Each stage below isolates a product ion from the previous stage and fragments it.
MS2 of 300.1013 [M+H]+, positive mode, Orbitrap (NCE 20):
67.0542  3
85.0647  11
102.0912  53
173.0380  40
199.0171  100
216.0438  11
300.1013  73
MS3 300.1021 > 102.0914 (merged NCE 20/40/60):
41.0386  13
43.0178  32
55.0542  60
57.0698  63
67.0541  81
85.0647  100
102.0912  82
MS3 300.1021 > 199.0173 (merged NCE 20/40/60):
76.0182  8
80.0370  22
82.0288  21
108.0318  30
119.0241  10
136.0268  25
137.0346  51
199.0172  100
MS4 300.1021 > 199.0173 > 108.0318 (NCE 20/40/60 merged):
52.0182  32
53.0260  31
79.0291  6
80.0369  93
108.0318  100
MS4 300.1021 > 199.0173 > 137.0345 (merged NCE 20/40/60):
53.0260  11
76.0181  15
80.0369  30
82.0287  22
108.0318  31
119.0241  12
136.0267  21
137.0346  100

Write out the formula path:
C12H18N3O4S+ -(C7H6N2O3S)-> C5H12NO+
C12H18N3O4S+ -(C5H11NO)-> C7H7N2O3S+ -(C2H3O2S)-> C5H4N2O+
C12H18N3O4S+ -(C5H11NO)-> C7H7N2O3S+ -(CH2OS)-> C6H5N2O2+
{"formula": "C12H17N3O4S", "smiles": "CS(=O)(=O)c1ccc(NC(=O)NC2CCOCC2)cn1", "name": "3-(6-methanesulfonylpyridin-3-yl)-1-(oxan-4-yl)urea"}
